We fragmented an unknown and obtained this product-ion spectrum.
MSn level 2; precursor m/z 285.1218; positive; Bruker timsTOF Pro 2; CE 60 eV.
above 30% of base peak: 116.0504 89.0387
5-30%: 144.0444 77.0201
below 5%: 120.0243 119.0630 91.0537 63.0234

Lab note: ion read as [M+H]+, so M = 285.1218 - 1.0073 = 284.1145 Da.
Elemental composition C14H15F3N2O (+3.1 ppm, RDBE 7), picked from 32 formulas within 10 ppm.
Consistent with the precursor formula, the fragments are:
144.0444 C9H6NO+, loss of C5H10F3N
77.0201 C3H3F2+, loss of C11H13FN2O
Taken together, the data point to CCN(CCC(F)(F)F)C(=O)c1cc2ccccc2[nH]1 (C14H15F3N2O).
